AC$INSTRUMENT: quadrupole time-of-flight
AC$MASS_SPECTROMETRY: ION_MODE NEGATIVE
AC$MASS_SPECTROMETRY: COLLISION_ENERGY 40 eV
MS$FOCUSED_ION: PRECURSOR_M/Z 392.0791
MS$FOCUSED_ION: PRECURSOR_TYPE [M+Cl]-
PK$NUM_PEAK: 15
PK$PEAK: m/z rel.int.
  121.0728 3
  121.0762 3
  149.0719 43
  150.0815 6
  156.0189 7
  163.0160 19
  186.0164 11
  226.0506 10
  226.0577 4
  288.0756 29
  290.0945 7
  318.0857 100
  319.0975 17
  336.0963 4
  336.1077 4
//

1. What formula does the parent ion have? C16H15ClF4N3O2-
2. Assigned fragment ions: 336.0963 C16H13F3N3O2-, 318.0857 C16H11F3N3O-, 288.0756 C15H9F3N3-, 163.0160 C7H3F4-, 149.0719 C8H9N2O-, 121.0762 C7H9N2-
3. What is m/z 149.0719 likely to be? C8H9N2O-
4. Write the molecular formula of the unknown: C16H15F4N3O2
5. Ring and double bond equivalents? 9
6. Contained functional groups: amide; benzene ring; imidazole; trifluoromethyl; aryl fluoride
7. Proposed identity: 2-fluoro-N-[3-(4-methyl-1H-imidazol-2-yl)oxolan-3-yl]-3-(trifluoromethyl)benzamide
8. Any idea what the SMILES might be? c1cc(C(=O)NC2(c3nc(C)c[nH]3)CCOC2)c(F)c(C(F)(F)F)c1
